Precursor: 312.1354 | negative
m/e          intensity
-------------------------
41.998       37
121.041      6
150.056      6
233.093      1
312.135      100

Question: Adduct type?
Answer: [M-H]-
Question: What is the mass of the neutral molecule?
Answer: 313.1426
Question: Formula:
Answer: C17H19N3O3
Question: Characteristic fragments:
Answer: 41.998 = cyanate
Question: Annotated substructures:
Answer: amide, methoxy, benzene ring, pyridine
Question: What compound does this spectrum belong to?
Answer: N-{3-[(3-methoxybenzoyl)amino]propyl}isonicotinamide
Question: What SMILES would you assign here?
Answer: C(=O)(NCCCNC(=O)c1cccc(OC)c1)c1ccncc1
Question: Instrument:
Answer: Orbitrap ID-X, MSn scans merged into one pseudo-MS2
Question: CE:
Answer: stepped or merged NCE 20/40/45/60
